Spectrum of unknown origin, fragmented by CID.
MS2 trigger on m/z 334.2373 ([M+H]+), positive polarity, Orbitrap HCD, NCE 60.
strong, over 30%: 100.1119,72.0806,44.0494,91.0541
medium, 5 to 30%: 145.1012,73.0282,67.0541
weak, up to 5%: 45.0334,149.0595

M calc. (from [M+H]+): 334.2373 - 1.0073 = 333.2300 Da
Accurate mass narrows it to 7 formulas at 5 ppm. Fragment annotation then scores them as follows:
C20H31NO3 -1.1 ppm, 100%
C14H32N5O2P +2.0 ppm, 80%
C13H28FN7O2 +3.5 ppm, 80%
C17H32FNO4 -4.5 ppm, 80%
Looks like C20H31NO3 is the answer: fragments fit, -1.1 ppm, RDBE 6.
Fragments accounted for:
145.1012 C11H13+, loss of C9H19NO3
100.1119 C6H14N+, loss of C14H18O3
91.0541 C7H7+, loss of C13H25NO3
73.0282 C3H5O2+, loss of C17H27NO
72.0806 C4H10N+, loss of C16H22O3
67.0541 C5H7+, loss of C15H25NO3
44.0494 C2H6N+, loss of C18H26O3
Which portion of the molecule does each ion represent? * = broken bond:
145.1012 *C1(c2ccccc2)CCCC1
100.1119 *CCN(CC)CC
72.0806 *N(CC)CC
67.0541 *C1(*)CCCC1
Best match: carbetapentane (C20H31NO3), SMILES CCN(CC)CCOCCOC(=O)C1(c2ccccc2)CCCC1
State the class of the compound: Benzenoids / Benzene and substituted derivatives
